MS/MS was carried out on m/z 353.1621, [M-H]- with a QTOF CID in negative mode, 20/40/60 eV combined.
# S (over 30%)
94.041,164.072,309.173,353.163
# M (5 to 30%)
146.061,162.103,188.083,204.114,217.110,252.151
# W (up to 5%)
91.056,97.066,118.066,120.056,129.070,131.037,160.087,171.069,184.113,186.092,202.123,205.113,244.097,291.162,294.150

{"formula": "C19H22N4O3", "smiles": "c1cnc(N2CCC(C(=O)N(CC(=O)O)Cc3ccccc3)CC2)cn1"}
